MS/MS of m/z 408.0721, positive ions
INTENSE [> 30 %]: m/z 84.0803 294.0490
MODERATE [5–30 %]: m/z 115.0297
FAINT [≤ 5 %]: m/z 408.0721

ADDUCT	[M+H]+
FORMULA	C18H19BrFN3O2
FRAGMENTS	294.0490 C14H17BrNO+; 115.0297 C4H4FN2O+; 84.0803 C5H10N+
DIAGNOSTIC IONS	84.0803 = tetrahydropyridinium (piperidine type)
SMILES	O=C(CCc1ccccc1Br)N1CCC(Oc2ncc(F)cn2)CC1
INSTRUMENT	Orbitrap ID-X
COLLISION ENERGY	20% (normalized)
